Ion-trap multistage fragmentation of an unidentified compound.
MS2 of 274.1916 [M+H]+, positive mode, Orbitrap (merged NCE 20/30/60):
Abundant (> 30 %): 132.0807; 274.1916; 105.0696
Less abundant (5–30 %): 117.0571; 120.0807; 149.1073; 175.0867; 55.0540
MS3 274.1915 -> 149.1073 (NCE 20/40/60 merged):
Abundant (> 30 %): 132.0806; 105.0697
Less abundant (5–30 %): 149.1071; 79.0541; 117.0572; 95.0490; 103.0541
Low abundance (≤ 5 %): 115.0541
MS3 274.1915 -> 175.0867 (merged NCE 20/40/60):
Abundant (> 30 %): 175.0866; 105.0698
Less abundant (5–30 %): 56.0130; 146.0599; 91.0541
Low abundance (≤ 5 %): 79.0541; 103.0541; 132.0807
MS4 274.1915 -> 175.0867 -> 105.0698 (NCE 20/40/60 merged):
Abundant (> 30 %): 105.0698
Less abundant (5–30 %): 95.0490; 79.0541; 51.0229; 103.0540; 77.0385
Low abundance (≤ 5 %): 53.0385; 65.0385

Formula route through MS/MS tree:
C16H24N3O+ -(C7H11NO)-> C9H13N2+
C16H24N3O+ -(C6H13N)-> C10H11N2O+ -(C2H2N2O)-> C8H9+
Q: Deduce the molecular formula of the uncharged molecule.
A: C16H23N3O
Q: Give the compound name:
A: 1-cyclohexyl-3-[(2,3-dihydro-1H-isoindol-5-yl)methyl]urea
Q: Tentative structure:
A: C1CCCCC1NC(=O)NCc1ccc2c(c1)CNC2
